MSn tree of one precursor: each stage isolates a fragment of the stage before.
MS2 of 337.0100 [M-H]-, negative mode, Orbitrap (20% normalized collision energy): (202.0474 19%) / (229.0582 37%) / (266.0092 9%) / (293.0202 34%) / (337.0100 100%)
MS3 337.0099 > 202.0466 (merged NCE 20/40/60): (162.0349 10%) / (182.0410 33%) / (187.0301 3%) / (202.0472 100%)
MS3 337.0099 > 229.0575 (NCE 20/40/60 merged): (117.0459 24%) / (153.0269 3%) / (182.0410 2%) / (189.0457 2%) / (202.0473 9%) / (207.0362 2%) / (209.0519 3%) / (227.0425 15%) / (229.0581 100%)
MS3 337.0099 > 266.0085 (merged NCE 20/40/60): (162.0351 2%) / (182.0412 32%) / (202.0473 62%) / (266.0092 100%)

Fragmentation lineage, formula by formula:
C14H7F2N2O4S- -(C2HNO2)-> C12H6F2NO2S-
{"formula": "C14H8F2N2O4S", "smiles": "N#Cc1ccccc1S(=O)(=O)Nc1cc(F)c(F)cc1C(=O)O"}
